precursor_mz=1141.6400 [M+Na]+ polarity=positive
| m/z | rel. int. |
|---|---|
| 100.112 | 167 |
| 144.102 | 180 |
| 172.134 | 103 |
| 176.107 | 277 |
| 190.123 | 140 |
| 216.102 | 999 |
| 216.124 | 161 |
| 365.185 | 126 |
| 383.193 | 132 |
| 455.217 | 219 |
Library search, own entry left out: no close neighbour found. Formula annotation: C60H90N6O14. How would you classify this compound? Organic acids and derivatives > Peptidomimetics > Depsipeptides. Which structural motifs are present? lactone, lactam, aniline nitrogen, benzene ring, morpholine. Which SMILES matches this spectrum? CC(C)CC1C(=O)OC(Cc2ccc(N3CCOCC3)cc2)C(=O)N(C)C(CC(C)C)C(=O)OC(C)C(=O)N(C)C(CC(C)C)C(=O)OC(Cc2ccc(N3CCOCC3)cc2)C(=O)N(C)C(CC(C)C)C(=O)OC(C)C(=O)N1C. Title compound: Emodepside. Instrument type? Orbitrap ID-X. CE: NCE 45%.
